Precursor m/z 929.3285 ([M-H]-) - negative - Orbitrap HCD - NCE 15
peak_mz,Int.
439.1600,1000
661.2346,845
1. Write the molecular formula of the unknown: C42H58O23
2. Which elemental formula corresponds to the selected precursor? C42H57O23-
3. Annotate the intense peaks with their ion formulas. 661.2346 C29H41O17-
4. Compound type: Organic oxygen compounds > Organooxygen compounds
5. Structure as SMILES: CC(=O)OCC1OC(OC(CC(=O)OCc2ccc(OC3OC(CO)C(O)C(O)C3O)cc2)(CC(C)C)C(=O)OCc2ccc(OC3OC(CO)C(O)C(O)C3O)cc2)C(O)C(O)C1O
6. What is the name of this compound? Gymnoside III
7. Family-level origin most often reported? Orchidaceae
